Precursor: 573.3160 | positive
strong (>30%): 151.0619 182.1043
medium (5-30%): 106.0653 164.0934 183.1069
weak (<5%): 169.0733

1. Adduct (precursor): [2M+H]+
2. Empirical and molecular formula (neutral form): C14H18N6O
3. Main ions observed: 182.1043 C7H12N5O+, 164.0934 C7H10N5+, 151.0619 C6H7N4O+, 106.0653 C7H8N+
4. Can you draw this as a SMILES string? CC(c1cccnc1)N(C)C(=O)c1nc2n(n1)CCCN2
5. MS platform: Bruker timsTOF Pro 2
6. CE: 60 eV
7. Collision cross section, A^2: 226.6
